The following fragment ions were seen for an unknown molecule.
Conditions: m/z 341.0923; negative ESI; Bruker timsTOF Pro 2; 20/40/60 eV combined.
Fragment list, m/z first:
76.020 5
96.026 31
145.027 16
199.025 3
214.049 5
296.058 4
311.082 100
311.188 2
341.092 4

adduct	[M-H]-
neutral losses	CH2O (formaldehyde) to 311.082
formula	C16H14F4N2O2
rdbe	9
groups	amide; alcohol; benzene ring; pyridine; trifluoromethyl; aryl fluoride
smiles	FC(F)(F)c1cccc(C(C)(CO)NC(=O)c2cncc(F)c2)c1
